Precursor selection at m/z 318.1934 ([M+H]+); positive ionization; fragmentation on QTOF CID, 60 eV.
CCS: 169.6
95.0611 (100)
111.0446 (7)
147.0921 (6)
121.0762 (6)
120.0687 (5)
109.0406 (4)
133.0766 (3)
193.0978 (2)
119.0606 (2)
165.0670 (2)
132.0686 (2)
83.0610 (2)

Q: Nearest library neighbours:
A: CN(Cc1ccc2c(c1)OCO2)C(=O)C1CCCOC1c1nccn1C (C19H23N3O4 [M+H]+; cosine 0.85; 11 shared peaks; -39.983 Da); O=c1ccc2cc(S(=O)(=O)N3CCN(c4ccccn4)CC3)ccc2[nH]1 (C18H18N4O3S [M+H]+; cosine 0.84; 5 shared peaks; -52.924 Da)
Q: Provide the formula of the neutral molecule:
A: C16H23N5O2
Q: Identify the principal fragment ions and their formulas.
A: 147.0921 C9H11N2+, 111.0446 C6H7O2+, 95.0611 C5H7N2+
Q: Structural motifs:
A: amide; imidazole; pyrazole
Q: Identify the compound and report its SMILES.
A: CN(Cc1cnn(C)c1)C(=O)C1CCCOC1c1nccn1C
Q: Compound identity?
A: (2R,3R)-N-methyl-2-(1-methyl-1H-imidazol-2-yl)-N-[(1-methyl-1H-pyrazol-4-yl)methyl]oxane-3-carboxamide
